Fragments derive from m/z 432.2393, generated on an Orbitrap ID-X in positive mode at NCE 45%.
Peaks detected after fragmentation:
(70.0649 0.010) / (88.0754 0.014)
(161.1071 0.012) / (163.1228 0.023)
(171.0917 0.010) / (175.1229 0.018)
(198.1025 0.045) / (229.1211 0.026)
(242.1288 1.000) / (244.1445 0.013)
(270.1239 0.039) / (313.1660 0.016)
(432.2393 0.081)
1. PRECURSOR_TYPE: [M+H]+
2. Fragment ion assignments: 270.1239 C15H16N3O2+, 242.1288 C14H16N3O+, 198.1025 C12H12N3+
3. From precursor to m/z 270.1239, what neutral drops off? C10H14N2
4. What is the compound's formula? C25H29N5O2
5. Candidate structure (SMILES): c1cccc(N2CCN(C(=O)Cn3cc(-c4ccccc4)c(N4CCOCC4)n3)CC2)c1
